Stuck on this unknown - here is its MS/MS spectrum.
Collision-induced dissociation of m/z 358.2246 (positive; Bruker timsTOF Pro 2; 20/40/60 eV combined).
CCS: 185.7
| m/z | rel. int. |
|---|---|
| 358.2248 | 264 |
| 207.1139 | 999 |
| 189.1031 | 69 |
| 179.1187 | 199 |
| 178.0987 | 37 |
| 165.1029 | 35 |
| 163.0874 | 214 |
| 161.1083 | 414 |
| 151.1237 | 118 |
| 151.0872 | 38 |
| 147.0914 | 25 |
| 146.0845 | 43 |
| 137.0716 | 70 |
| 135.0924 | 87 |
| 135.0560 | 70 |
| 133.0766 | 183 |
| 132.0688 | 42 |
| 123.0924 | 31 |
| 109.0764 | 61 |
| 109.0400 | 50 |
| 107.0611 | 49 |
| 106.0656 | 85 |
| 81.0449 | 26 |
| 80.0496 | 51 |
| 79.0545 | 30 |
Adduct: [M+H]+
Formula: C19H27N5O2
Groups: amide; pyrrolidine; pyrazole
Smiles: c1nn(C2CCN(C(=O)c3cn(CC)nc3C3CCOCC3)C2)cc1C
